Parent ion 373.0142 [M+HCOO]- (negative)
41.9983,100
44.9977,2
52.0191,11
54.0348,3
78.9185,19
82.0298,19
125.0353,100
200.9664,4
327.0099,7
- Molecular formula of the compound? C11H13BrN4O3
- What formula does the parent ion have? C12H14BrN4O5-
- Can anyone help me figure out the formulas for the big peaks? 125.0353 C5H5N2O2-, 78.9185 Br-, 41.9983 CNO-
- Fingerprint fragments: 78.9185 = bromide, 41.9983 = cyanate
- Putative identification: 1-{[(5-bromo-1-methyl-2-oxo-1,2-dihydropyridin-3-yl)carbamoyl]amino}cyclopropane-1-carboxamide
- Structural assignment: N(C(=O)Nc1cc(Br)cn(C)c1=O)C1(C(N)=O)CC1
- Which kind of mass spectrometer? Orbitrap ID-X, MSn scans merged into one pseudo-MS2
- Collision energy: stepped or merged NCE 15/20/40/60
